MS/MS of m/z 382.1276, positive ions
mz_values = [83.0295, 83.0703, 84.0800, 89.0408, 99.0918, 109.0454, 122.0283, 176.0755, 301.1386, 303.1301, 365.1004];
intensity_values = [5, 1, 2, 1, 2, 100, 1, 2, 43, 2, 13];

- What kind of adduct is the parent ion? [M+NH4]+
- Which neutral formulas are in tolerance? C14H21FN2O4S2 (+3.0 ppm), C9H22ClFN6O2S2 (+5.4 ppm), C11H17FN6O5S (-7.5 ppm), C12H20F4N2O2S2 (+9.7 ppm); 136 CHNOPSFCl formulas within 10 ppm
- State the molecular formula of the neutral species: C14H21FN2O4S2
- For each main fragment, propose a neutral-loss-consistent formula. 365.1004 C14H22FN2O4S2+, 109.0454 C7H6F+
- What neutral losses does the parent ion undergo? H3N (ammonia from the adduct) to 365.1004
- Proposed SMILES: N1(S(=O)(=O)CC)CCC(NS(=O)(=O)Cc2ccc(F)cc2)CC1
- MS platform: Bruker timsTOF Pro 2
- Energy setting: 20/40/60 eV combined
- CCS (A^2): 182.8
